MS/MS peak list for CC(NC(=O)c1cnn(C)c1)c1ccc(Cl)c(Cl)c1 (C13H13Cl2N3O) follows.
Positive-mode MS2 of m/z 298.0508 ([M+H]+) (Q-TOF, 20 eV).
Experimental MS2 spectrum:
#m/z (Th)	Abundance	annotation
126.067	999	C5H8N3O+
172.992	678	C8H7Cl2+
109.040	252	C5H5N2O+
83.061	44	C4H7N2+
298.050	38	C13H14Cl2N3O+
